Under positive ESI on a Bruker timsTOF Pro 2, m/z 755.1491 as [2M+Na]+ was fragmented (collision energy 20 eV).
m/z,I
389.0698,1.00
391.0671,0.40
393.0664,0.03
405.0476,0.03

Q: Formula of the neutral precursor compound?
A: C17H19ClN2O3S
Q: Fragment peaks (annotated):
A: 389.0698 C17H19ClN2NaO3S+
